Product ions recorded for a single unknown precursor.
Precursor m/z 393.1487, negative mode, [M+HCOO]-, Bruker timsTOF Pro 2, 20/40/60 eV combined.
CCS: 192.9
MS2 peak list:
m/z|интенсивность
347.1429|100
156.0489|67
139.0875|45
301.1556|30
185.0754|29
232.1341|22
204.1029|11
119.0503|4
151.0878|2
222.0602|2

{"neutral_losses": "CH2O2 (formic acid from the adduct) to 347.1429", "formula": "C18H24N2O3S", "smiles": "COc1ccc(CCC(=O)N2CSCC2C(=O)NCC2CC2)cc1"}
